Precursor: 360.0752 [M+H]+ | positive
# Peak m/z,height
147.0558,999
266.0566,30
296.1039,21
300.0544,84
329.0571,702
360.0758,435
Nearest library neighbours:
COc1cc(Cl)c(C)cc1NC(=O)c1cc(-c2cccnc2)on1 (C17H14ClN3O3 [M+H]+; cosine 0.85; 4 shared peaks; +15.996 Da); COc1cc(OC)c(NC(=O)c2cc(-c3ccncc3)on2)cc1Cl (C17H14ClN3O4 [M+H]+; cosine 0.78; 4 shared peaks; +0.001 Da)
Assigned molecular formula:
C17H14ClN3O4
Note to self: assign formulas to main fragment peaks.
329.0571 C16H12ClN3O3+; 300.0544 C15H11ClN3O2+; 147.0558 C8H7N2O+
Inferred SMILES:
COc1cc(NC(=O)c2cc(-c3cccnc3)on2)c(OC)cc1Cl
Instrument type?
Bruker timsTOF Pro 2
CE:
20 eV
CCS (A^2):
200.0
